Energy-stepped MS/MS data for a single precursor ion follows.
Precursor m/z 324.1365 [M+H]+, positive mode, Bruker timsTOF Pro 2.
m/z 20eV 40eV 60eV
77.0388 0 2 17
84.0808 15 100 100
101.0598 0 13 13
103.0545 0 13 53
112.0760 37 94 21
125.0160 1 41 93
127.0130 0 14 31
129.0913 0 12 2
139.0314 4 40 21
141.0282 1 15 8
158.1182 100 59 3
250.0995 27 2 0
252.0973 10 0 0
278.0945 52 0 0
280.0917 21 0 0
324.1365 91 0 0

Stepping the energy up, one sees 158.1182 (C8H16NO2+) lose its lead to 84.0808 (C5H10N+).
{"fragments": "278.0945 C15H17ClNO2+; 250.0995 C14H17ClNO+; 158.1182 C8H16NO2+; 139.0314 C8H8Cl+; 129.0913 C7H13O2+; 125.0160 C7H6Cl+; 112.0760 C6H10NO+; 103.0545 C8H7+", "formula": "C17H22ClNO3", "smiles": "CCOC(=O)C1CCCN(C(=O)CCc2ccc(Cl)cc2)C1", "name": "ethyl 1-[3-(4-chlorophenyl)propanoyl]piperidine-3-carboxylate"}
